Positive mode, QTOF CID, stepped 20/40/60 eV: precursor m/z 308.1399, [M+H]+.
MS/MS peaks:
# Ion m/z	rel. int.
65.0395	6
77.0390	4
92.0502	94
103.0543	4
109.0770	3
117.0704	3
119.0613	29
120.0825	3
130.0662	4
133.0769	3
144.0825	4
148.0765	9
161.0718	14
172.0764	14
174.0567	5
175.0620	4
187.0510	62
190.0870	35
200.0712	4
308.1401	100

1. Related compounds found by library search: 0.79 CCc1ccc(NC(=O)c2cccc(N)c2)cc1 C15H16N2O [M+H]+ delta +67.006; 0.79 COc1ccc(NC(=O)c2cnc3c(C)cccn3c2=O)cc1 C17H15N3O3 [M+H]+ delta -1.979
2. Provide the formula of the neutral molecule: C18H17N3O2
3. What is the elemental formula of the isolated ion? C18H18N3O2+
4. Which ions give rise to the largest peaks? 187.0510 C10H7N2O2+; 119.0613 C7H7N2+; 92.0502 C6H6N+
5. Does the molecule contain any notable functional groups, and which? amide; benzene ring; pyridine; pyrimidine
6. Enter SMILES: CCc1ccccc1NC(=O)c1cnc2ccc(C)cn2c1=O
